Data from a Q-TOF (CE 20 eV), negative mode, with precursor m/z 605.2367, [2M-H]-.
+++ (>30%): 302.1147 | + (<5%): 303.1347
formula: C15H17N3O4
fragments: 302.1147 C15H16N3O4-
